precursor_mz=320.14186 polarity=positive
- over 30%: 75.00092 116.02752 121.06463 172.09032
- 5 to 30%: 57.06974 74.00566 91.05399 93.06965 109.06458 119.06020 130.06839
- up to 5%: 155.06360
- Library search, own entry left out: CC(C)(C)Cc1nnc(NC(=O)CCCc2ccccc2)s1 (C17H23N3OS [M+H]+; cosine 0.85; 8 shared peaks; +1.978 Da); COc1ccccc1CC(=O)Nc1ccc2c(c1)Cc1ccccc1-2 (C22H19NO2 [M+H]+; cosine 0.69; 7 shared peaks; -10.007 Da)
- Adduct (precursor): [M+H]+
- Formula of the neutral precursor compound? C16H21N3O2S
- Main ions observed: 172.09032 C7H14N3S+, 121.06463 C8H9O+, 116.02752 C3H6N3S+, 91.05399 C7H7+, 57.06974 C4H9+
- SMILES: COc1ccccc1CC(=O)Nc1nnc(CC(C)(C)C)s1
- Compound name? N-[5-(2,2-dimethylpropyl)-1,3,4-thiadiazol-2-yl]-2-(2-methoxyphenyl)acetamide
- Instrument: Orbitrap ID-X
- Which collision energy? NCE 60
